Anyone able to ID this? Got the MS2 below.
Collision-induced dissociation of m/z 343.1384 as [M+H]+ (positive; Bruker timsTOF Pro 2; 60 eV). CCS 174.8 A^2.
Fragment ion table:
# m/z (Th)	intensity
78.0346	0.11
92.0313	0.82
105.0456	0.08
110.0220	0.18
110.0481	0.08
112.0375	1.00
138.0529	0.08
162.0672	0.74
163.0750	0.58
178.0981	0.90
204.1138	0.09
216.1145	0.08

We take [M+H]+, so the intact neutral weighs 343.1384 - 1.0073 = 342.1311 Da.
Formula: C15H17F3N4O2, +2.2 ppm, RDBE 8 (one of 68 candidates at 10 ppm).
Fragment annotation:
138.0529 C5H7F3N+, loss of C10H11N3O2
112.0375 C3H5F3N+, loss of C12H13N3O2
110.0220 C3H3F3N+, loss of C12H15N3O2
92.0313 C3H4F2N+, loss of C12H14FN3O2
Fragmentation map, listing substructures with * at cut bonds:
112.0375 *CN(*)CC(F)(F)F
110.0220 *CN(*)CC(F)(F)F
Compound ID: 5,6-diethyl-3-oxo-2-[2-oxo-1-(2,2,2-trifluoroethyl)pyrrolidin-3-yl]-2,3-dihydropyridazine-4-carbonitrile; molecular formula C15H17F3N4O2; SMILES CCc1nn(C2CCN(CC(F)(F)F)C2=O)c(=O)c(C#N)c1CC
